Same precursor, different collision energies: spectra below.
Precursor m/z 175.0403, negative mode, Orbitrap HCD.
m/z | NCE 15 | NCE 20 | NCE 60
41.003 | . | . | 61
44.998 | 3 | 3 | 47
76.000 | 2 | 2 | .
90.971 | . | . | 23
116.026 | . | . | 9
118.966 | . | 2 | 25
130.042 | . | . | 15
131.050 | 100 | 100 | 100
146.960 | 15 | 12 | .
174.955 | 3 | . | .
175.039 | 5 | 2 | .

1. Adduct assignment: [M-H]-
2. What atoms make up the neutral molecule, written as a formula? C10H8O3
3. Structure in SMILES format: c1ccc2cc(C(=O)O)oc2c1C
4. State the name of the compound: 7-methyl-1-benzofuran-2-carboxylic acid
